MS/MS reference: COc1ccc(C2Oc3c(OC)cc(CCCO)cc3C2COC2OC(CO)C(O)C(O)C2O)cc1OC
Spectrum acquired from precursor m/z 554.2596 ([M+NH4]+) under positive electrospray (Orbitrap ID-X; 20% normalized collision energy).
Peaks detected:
Low abundance:
301.1437 [C18H21O4+],357.1697 [C21H25O5+]
Less abundant:
327.1593 [C20H23O4+]
Abundant:
345.1698 [C20H25O5+]
